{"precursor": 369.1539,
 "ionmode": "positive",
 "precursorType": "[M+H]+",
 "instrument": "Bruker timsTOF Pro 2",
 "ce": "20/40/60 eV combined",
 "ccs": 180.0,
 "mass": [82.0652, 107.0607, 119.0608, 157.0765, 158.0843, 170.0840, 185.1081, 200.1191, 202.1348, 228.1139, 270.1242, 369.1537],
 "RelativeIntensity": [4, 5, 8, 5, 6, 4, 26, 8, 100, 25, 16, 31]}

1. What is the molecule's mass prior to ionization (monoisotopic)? 368.1460
2. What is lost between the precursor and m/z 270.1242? C2H4F3N
3. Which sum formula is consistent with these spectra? C17H19F3N4O2
4. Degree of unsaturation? 9
5. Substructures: amide; benzene ring; piperidine; imidazole; trifluoromethyl
6. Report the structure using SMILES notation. C1CC(c2nc3ccccc3[nH]2)CCN1C(=O)CC(=O)NCC(F)(F)F
